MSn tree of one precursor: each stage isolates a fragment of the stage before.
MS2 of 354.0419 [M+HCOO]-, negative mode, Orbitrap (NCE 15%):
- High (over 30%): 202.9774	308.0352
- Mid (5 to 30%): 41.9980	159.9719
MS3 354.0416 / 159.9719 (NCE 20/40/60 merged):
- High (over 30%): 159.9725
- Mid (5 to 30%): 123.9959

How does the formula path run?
C15H14Cl2N3O3-, minus C9H10N2O3 gives C6H4Cl2N-
Q: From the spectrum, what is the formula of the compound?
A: C14H13Cl2N3O
Q: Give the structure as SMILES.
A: O=C(NCCc1ccncc1)Nc1ccc(Cl)c(Cl)c1
